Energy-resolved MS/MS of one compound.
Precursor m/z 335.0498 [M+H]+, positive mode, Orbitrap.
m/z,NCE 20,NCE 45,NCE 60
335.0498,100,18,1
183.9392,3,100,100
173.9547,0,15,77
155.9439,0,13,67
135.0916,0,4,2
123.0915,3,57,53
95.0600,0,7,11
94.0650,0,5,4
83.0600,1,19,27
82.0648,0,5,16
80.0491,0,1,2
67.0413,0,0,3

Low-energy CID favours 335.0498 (C14H16BrN4O+), whereas high-energy CID favours 183.9392 (C6H3BrNO+).
{"fragments": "183.9392 C6H3BrNO+, 155.9439 C5H3BrN+, 123.0915 C7H11N2+, 95.0600 C5H7N2+, 83.0600 C4H7N2+, 82.0648 C5H8N+", "formula": "C14H15BrN4O", "smiles": "Cc1nccn1CC1CN(C(=O)c2cncc(Br)c2)C1", "name": "3-bromo-5-{3-[(2-methyl-1H-imidazol-1-yl)methyl]azetidine-1-carbonyl}pyridine"}
